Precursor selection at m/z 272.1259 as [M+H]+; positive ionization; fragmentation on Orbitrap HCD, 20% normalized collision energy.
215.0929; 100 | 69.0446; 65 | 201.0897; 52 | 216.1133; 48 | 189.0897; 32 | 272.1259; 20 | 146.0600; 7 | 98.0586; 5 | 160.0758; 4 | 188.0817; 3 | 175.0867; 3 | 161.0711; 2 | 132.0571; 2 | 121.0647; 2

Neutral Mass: 271.1182
Formula: C12H13N7O
Precursor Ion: C12H14N7O+
Fragments: 189.0897 C10H11N3O+; 188.0817 C10H10N3O+; 98.0586 C3H6N4+
Groups: methoxy, benzene ring
Smiles: COc1ccccc1-c1cn(Cc2nnnn2C)nn1
